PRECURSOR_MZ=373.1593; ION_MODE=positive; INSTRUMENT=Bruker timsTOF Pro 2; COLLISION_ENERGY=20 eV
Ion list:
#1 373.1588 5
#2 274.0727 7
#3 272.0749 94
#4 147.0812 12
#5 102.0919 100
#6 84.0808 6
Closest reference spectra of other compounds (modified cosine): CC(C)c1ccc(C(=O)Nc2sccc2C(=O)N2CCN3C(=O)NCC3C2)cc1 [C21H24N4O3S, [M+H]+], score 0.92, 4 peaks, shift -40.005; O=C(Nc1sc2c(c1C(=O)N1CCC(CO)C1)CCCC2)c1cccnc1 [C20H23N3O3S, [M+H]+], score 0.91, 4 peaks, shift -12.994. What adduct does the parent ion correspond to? [M+H]+. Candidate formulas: C11H26FN6O3PS (+3.1 ppm), C20H24N2O3S (+3.4 ppm), C12H20F4N6O3 (-3.4 ppm), C22H22F2O3 (-4.5 ppm); 92 CHNOPSFCl formulas within 10 ppm. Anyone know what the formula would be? C20H24N2O3S. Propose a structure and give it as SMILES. CC(C)c1ccc(C(=O)Nc2sccc2C(=O)N2CCC(O)CC2)cc1. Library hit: N-[3-(4-hydroxypiperidine-1-carbonyl)thiophen-2-yl]-4-(propan-2-yl)benzamide.
